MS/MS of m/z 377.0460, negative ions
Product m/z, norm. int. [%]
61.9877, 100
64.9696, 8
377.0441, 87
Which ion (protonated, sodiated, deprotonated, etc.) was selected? [M-H]-
Calculate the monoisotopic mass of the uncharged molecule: 378.0530
Provide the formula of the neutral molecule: C17H18N2O2S3
Top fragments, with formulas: 64.9696 HO2S-
Interpret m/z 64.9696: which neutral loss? C17H16N2S2
Give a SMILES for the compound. C(NS(=O)(=O)c1cc(-c2nc(C(C)C)cs2)cs1)c1ccccc1
Which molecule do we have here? N-BENZYL-4-[4-(PROPAN-2-YL)-1,3-THIAZOL-2-YL]THIOPHENE-2-SULFONAMIDE
Instrument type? Orbitrap ID-X
Which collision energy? NCE 20%
